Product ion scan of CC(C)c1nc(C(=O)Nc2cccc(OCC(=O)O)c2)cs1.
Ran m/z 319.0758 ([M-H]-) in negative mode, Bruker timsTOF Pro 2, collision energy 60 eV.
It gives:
211.050	999
134.025	933	C7H4NO2-
172.028	610
108.044	274	C6H6NO-
212.059	258
126.038	222	C6H8NS-
146.025	190	C8H4NO2-
160.038	122	C9H6NO2-
